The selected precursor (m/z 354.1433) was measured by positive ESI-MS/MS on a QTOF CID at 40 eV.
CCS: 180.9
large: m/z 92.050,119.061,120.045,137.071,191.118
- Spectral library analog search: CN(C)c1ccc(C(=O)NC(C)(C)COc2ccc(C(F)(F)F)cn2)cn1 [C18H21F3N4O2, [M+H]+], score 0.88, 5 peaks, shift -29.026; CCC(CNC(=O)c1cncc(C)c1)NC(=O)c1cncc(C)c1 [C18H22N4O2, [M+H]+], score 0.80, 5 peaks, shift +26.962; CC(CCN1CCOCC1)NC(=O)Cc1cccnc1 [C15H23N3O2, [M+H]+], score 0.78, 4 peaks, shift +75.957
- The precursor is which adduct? [M+H]+
- How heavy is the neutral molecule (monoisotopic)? 353.1351
- Formula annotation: C17H18F3N3O2
- Output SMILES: Cc1ncccc1C(=O)NC(C)(C)COc1ccc(C(F)(F)F)cn1
- So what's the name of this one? 2-methyl-N-(2-methyl-1-{[5-(trifluoromethyl)pyridin-2-yl]oxy}propan-2-yl)pyridine-3-carboxamide
